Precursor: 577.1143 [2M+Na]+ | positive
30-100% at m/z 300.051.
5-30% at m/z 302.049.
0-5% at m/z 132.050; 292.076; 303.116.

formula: C13H12ClN3O2
precursor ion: C26H24Cl2N6NaO4+
rdbe: 9
instrument: Bruker timsTOF Pro 2
collision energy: 20/40/60 eV combined
ccs: 225.9
